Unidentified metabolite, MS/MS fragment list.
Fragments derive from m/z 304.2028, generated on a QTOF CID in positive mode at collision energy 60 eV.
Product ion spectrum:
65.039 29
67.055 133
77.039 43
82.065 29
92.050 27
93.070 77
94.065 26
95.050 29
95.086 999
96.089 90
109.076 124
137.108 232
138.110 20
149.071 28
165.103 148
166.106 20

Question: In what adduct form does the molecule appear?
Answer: [M+H]+
Question: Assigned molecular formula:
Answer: C17H25N3O2
Question: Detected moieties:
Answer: amide
Question: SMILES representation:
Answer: C1CC2CC1C(C(=O)NCc1c(CC)c(CC)n[nH]c1=O)C2
